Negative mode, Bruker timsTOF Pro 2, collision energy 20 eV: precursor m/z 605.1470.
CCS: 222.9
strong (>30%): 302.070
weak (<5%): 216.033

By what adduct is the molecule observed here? [2M-H]-. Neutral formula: C12H17NO6S. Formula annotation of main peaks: 302.070 C12H16NO6S-. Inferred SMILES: COc1cccc(S(=O)(=O)N(C)CCC(=O)O)c1OC.
